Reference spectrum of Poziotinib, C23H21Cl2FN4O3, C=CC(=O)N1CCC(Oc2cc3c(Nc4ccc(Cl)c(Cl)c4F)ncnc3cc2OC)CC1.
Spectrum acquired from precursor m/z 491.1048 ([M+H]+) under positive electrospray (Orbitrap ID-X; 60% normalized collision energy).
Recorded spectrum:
84.0807   56
263.0014   23
276.0338   38
290.9966   13
304.0287   43
318.9911   34
338.9970   21
354.0208   100
